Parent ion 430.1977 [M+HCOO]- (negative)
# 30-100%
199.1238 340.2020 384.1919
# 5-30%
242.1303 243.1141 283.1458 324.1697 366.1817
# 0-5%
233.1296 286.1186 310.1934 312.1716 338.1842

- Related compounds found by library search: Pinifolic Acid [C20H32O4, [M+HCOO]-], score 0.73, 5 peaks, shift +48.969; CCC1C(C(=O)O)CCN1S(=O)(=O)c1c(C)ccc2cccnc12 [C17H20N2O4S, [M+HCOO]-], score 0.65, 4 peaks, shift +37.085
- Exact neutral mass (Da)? 385.2002
- Possible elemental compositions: C17H31F3NO3P (+0.3 ppm), C19H29F2N3OS (-1.1 ppm), C21H27N3O4 (-1.7 ppm), C16H33ClFN3O2S (+7.5 ppm), C16H27N5O6 (+8.7 ppm); 62 CHNOPSFCl formulas within 10 ppm
- What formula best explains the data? C21H27N3O4
- Major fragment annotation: 384.1919 C21H26N3O4-, 340.2020 C20H26N3O2-, 324.1697 C19H22N3O2-, 283.1458 C17H19N2O2-, 199.1238 C13H15N2-
- Losses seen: CH2O2 (formic acid from the adduct) to 384.1919
- Which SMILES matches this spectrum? Cc1nn(-c2ccc(C(=O)NC(C)C3CCOC3)cc2)c(C)c1CCC(=O)O
- MS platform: Bruker timsTOF Pro 2
- CE: 40 eV
- CCS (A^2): 213.0
